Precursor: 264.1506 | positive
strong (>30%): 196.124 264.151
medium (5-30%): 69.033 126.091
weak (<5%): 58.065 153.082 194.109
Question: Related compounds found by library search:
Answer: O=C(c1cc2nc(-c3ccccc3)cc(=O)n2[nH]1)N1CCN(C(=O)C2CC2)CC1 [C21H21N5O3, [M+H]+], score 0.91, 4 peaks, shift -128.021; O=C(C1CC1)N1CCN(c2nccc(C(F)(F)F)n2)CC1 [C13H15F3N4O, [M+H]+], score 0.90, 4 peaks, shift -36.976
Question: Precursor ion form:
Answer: [M+H]+
Question: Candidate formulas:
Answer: C14H18FN3O (-0.3 ppm), C16H22ClN (-2.9 ppm), C17H17N3 (+4.1 ppm); 5 CHNOPSFCl formulas within 5 ppm
Question: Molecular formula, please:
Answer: C14H18FN3O
Question: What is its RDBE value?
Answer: 7
Question: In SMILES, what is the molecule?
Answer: O=C(C1CC1)N1CCCN(c2cccc(F)n2)CC1
Question: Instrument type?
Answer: Orbitrap ID-X
Question: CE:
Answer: NCE 20%
